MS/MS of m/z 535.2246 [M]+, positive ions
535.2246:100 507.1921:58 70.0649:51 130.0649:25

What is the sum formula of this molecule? C33H31N2O5+. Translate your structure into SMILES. O=C(O)c1ccc(C(=O)O)c(C2=c3cc4c5c(c3Oc3c2cc2c6c3CCCN6CCC2)CCC[N+]=5CCC4)c1. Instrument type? Orbitrap ID-X. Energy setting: NCE 75%.
